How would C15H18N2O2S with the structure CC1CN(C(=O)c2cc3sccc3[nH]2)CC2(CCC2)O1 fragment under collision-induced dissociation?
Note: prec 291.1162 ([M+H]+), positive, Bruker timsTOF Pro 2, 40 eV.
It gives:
strong (>30%): 150.0015
medium (5-30%): 94.9957 122.0065 124.1128 142.1232
weak (<5%): 114.0919 149.0303 162.0378
CCS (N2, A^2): 168.7
